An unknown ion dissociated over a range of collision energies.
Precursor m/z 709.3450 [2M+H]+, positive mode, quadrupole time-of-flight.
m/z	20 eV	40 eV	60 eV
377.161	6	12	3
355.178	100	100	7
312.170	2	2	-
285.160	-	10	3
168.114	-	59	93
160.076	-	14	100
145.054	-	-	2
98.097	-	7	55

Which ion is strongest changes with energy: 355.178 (C19H23N4O3+) at the low end, 160.076 (C10H10NO+) at the high end.
- Which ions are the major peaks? 355.178 C19H23N4O3+; 285.160 C17H21N2O2+; 168.114 C8H14N3O+; 160.076 C10H10NO+; 98.097 C6H12N+
- Empirical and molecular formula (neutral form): C19H22N4O3
- SMILES: COc1ccc2[nH]cc(CC(=O)N3CCCCCC3c3ncon3)c2c1
